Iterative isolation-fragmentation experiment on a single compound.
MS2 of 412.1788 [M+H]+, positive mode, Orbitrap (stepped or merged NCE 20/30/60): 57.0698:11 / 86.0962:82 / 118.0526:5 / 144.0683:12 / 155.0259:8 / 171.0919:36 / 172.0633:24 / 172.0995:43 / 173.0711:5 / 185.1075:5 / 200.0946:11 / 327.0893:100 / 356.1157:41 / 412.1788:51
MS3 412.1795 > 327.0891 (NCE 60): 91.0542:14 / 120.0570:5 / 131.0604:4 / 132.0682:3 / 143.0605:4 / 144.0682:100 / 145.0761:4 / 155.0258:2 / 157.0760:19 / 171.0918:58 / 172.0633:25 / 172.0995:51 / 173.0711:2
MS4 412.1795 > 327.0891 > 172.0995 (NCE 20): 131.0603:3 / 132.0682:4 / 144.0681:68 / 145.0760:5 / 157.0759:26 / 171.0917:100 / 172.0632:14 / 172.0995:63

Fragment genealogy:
C23H27ClN3O2+ -(C5H11N)-> C18H16ClN2O2+ -(C7H4ClO2)-> C11H12N2+
Formula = C23H26ClN3O2
Smiles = CC(C)(C)N1CC(c2nc3ccccc3n2CCOc2ccccc2Cl)CC1=O
